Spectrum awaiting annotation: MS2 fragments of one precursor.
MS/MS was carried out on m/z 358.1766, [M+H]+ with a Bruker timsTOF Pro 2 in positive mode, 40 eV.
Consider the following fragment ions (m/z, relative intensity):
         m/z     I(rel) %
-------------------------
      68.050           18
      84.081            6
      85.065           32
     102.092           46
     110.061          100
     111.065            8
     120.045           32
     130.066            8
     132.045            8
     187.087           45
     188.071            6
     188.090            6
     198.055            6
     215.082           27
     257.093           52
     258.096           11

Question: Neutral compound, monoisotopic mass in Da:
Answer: 357.1689
Question: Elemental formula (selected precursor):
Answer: C19H24N3O4+
Question: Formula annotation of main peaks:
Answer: 257.093 C14H13N2O3+, 187.087 C11H11N2O+, 120.045 C7H6NO+, 110.061 C6H8NO+, 102.092 C5H12NO+
Question: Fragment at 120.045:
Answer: C7H6NO+
Question: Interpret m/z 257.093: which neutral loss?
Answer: C5H11NO
Question: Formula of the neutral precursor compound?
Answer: C19H23N3O4
Question: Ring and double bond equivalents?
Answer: 10
Question: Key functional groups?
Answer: amide, benzene ring
Question: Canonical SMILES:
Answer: Cc1noc(C)c1CC(=O)Nc1ccccc1C(=O)NCC1CCCO1
Question: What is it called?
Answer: 2-[2-(3,5-dimethyl-1,2-oxazol-4-yl)acetamido]-N-[(oxolan-2-yl)methyl]benzamide
